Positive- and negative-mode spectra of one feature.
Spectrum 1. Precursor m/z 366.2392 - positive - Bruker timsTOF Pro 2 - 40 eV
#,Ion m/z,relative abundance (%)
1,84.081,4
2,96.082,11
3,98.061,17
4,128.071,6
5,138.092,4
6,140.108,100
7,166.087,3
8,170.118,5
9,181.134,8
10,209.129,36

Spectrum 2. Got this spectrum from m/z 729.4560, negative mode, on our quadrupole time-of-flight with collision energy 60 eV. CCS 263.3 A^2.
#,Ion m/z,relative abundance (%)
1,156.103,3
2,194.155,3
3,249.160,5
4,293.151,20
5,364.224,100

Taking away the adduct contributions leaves 365.2319 from 366.2392 as [M+H]+, 365.2316 from 729.4560 as [2M-H]-.
What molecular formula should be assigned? C19H31N3O4
What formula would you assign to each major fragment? from the [M+H]+ precursor, 209.129 C11H17N2O2+, 181.134 C10H17N2O+, 140.108 C8H14NO+, 98.061 C5H8NO+, 96.082 C6H10N+
Report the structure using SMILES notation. O=C(O)CCC1CCCN(C(=O)C2CCCN(C(=O)N3CCCC3)C2)C1
